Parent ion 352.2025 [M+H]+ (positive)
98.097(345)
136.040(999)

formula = C21H25N3O2
fragments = 136.040 C7H6NO2+, 98.097 C6H12N+
smiles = Cc1cc(=O)[nH]cc1C(=O)N1CCC(CN2CCc3ccccc32)CC1
instrument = Bruker timsTOF Pro 2
collision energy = 40 eV
ccs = 189.7
